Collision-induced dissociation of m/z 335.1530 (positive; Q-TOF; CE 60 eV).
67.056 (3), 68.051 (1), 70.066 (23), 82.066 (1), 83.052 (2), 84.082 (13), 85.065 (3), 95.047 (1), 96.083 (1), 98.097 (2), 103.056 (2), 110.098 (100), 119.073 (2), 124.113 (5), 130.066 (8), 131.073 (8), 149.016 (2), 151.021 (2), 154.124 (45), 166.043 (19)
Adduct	[M+H]+
Neutral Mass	334.1448
Candidate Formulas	C18H23ClN2O2 (+2.7 ppm), C14H27N2O3PS (-6.8 ppm), C15H23FO7 (+8.8 ppm); 54 CHNOPSFCl formulas within 10 ppm
Formula	C18H23ClN2O2
Smiles	O=C(C1CCCN1C1CCOCC1)N1CCc2ccc(Cl)cc21
Name	6-chloro-1-[1-(oxan-4-yl)pyrrolidine-2-carbonyl]-2,3-dihydro-1H-indole
